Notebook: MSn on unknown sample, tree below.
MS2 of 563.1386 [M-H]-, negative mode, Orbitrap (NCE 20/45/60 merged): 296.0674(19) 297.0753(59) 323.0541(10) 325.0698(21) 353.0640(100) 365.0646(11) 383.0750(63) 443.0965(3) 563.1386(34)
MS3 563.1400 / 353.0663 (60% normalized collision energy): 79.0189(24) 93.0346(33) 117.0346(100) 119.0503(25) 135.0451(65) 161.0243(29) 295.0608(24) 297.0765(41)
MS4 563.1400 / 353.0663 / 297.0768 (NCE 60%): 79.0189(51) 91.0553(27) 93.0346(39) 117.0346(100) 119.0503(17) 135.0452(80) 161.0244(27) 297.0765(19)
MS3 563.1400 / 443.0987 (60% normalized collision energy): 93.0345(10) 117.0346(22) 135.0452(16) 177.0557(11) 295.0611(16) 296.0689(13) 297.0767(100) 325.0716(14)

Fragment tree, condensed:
C26H27O14-, minus C7H14O7 gives C19H13O7-, minus C2O2 gives C17H13O5-
C26H27O14-, minus C4H8O4 gives C22H19O10-
Question: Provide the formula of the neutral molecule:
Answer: C26H28O14
Question: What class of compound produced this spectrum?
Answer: Flavonoid glycosides
Question: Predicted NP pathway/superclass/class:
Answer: Shikimates and Phenylpropanoids > Flavonoids
Question: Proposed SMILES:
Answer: O=c1cc(-c2ccc(O)cc2)oc2c(C3OCC(O)C(O)C3O)c(O)c(C3OC(CO)C(O)C(O)C3O)c(O)c12
Question: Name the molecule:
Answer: Schaftoside
